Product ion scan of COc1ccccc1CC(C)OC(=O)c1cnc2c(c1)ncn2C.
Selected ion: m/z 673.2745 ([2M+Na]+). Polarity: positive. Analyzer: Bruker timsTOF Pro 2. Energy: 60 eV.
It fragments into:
strong (>30%): 178.0622
medium (5-30%): 121.0629 149.0942 149.0966
Collision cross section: 246.2
